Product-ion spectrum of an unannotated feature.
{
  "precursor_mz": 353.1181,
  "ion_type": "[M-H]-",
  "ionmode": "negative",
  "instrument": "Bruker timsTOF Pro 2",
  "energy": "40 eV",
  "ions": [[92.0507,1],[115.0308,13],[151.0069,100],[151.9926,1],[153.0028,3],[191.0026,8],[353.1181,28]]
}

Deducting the [M-H]- adduct from the precursor gives 353.1181 + 1.0073 = 354.1254 Da.
Elemental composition C19H19ClN4O (+1.8 ppm, RDBE 12), picked from 92 formulas within 10 ppm.
Going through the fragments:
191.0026 C9H4ClN2O-, loss of C10H14N2
151.0069 C7H4ClN2-, loss of C12H14N2O
115.0308 C7H3N2-, loss of C12H15ClN2O
Structure: N#Cc1ccc(NC(=O)CN2CCN(c3ccccc3)CC2)cc1Cl (C19H19ClN4O).
